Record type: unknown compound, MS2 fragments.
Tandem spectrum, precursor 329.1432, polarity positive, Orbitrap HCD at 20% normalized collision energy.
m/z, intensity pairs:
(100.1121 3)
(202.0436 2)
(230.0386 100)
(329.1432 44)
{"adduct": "[M+H]+", "formula": "C17H20N4OS", "smiles": "c1cc(SCC(=O)N2CCC(C)CC2)nnc1-c1cccnc1"}
